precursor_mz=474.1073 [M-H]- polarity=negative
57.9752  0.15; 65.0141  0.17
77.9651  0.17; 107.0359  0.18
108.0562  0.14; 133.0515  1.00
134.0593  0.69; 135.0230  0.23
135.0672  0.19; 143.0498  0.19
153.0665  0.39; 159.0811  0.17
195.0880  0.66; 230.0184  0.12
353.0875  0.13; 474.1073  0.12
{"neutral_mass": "475.1160", "formula": "C18H23F2N5O4S2", "fragments": "135.0230 C3H7N2O2S-, 77.9651 NO2S-, 57.9752 CNS-", "class": "Aryl thioethers", "smiles": "N1(S(=O)(=O)Nc2cc(NC(C)C(O)CO)nc(SCc3cccc(F)c3F)n2)CCC1", "instrument": "Orbitrap ID-X", "collision_energy": "45% (normalized)"}
